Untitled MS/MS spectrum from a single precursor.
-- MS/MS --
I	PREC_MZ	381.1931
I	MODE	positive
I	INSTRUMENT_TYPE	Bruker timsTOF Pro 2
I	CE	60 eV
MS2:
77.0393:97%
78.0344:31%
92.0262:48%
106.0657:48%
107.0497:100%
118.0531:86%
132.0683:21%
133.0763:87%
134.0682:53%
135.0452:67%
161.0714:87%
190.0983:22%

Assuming [M+H]+, what neutral mass results? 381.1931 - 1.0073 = 380.1858 Da.
Formula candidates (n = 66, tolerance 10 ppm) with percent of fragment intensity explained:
C18H25FN4O4 -0.4 ppm, 100%
C19H29N2O4P -1.8 ppm, 100%
C20H29ClN2O3 -2.2 ppm, 100%
C21H24N4O3 +2.6 ppm, 100%
C15H25N8O2P +5.3 ppm, 100%
Tie-break: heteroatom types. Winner C21H24N4O3 (+2.6 ppm, RDBE 12); runner-up C18H25FN4O4 needs more element kinds.
Given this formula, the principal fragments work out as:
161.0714 C9H9N2O+, loss of C12H16N2O2
135.0452 C8H7O2+, loss of C13H18N4O; methylenedioxybenzyl or methoxybenzoyl
133.0763 C8H9N2+, loss of C13H16N2O3
118.0531 C7H6N2+, loss of C14H19N2O3
107.0497 C7H7O+, loss of C14H18N4O2
106.0657 C7H8N+, loss of C14H17N3O3
77.0393 C6H5+, loss of C15H20N4O3; phenyl
Top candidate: N-cyclopropyl-5-[4-(3-methoxybenzoyl)piperazine-1-carbonyl]pyridin-2-amine, C21H24N4O3, SMILES COc1cccc(C(=O)N2CCN(C(=O)c3ccc(NC4CC4)nc3)CC2)c1
